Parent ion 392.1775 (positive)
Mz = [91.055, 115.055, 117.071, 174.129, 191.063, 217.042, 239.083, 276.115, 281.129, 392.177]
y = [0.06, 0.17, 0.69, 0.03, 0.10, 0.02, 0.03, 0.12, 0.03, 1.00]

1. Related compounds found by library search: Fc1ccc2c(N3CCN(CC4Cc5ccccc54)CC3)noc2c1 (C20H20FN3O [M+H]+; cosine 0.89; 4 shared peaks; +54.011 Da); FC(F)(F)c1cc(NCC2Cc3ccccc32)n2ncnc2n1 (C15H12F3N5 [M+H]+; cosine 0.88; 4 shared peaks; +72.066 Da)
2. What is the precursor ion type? [M+H]+
3. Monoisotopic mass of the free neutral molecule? 391.1696
4. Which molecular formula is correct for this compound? C23H22FN3O2
5. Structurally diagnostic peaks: 91.055 = benzyl/tropylium
6. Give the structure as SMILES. CCCN(C(=O)c1ccc(=O)n(-c2ccc(F)cc2)n1)C1CCc2ccccc21
7. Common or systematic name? N-(2,3-dihydro-1H-inden-1-yl)-1-(4-fluorophenyl)-6-oxo-N-propyl-1,6-dihydropyridazine-3-carboxamide
8. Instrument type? Bruker timsTOF Pro 2
9. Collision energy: 20/40/60 eV combined
10. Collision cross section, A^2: 189.6
